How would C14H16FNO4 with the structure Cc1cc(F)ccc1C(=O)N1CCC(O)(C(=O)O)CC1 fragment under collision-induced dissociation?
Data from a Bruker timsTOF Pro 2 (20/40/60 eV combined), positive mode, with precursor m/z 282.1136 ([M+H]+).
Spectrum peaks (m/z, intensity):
| m/z | Relative |
| ---: | ---: |
| 83.0292 | 0.121 |
| 109.0452 | 0.514 |
| 137.0401 | 1.000 |
| 282.1137 | 0.137 |
